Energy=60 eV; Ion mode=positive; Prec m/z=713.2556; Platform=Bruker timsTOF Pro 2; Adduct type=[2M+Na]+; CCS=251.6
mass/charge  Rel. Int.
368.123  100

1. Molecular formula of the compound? C17H19N3O5
